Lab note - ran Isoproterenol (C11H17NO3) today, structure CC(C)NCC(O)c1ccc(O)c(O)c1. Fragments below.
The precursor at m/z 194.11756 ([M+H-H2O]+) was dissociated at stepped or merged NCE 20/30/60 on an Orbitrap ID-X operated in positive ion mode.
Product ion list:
m=41.03851;h=4.6 "C3H5+"
m=44.04937;h=4.3 "C2H6N+"
m=79.05397;h=28.8 "C6H7+"
m=81.03332;h=6.4 "C5H5O+"
m=95.04889;h=13.8 "C6H7O+"
m=106.06498;h=15.0 "C7H8N+"
m=107.04898;h=77.1 "C7H7O+"
m=109.02832;h=5.2 "C6H5O2+"
m=114.09126;h=4.4
m=134.05997;h=9.3 "C8H8NO+"
m=135.04409;h=51.6 "C8H7O2+"
m=152.07066;h=91.1 "C8H10NO2+"
m=194.11785;h=100.0 "C11H16NO2+"
